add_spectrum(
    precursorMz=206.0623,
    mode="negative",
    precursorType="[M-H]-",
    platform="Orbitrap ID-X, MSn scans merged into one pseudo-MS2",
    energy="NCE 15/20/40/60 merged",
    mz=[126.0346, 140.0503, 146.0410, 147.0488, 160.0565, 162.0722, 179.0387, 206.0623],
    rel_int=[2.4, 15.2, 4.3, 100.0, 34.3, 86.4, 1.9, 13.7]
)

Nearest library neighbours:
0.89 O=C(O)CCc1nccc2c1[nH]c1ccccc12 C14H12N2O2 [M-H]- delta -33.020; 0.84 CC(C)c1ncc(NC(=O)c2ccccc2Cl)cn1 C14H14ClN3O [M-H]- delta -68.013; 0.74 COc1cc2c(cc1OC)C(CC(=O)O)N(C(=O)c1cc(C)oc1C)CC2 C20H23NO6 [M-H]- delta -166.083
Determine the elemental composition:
C11H10FNO2
Label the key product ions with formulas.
162.0722 C10H9FN-, 160.0565 C10H7FN-, 147.0488 C9H6FN-
Can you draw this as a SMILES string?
Cc1[nH]c2ccc(F)cc2c1CC(=O)O
